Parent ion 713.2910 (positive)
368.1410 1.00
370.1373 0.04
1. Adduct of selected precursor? [2M+Na]+
2. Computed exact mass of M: 345.1511
3. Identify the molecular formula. C18H23N3O2S
4. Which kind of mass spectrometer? Bruker timsTOF Pro 2
5. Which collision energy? 20 eV
6. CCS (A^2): 262.5
